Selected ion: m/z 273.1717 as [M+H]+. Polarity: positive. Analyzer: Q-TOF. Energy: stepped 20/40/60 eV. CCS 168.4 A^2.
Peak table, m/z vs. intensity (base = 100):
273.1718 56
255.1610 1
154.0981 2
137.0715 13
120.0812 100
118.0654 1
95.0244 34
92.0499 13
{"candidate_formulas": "C15H20N4O (+2.6 ppm), C9H22F2N4O3 (-5.8 ppm), C12H24N4OS (-9.8 ppm); 11 CHNOPSFCl formulas within 10 ppm", "formula": "C15H20N4O", "rdbe": "8", "groups": "amide; pyridine; pyrazole", "smiles": "Cc1cccnc1CCNC(=O)c1ccn(C(C)C)n1"}
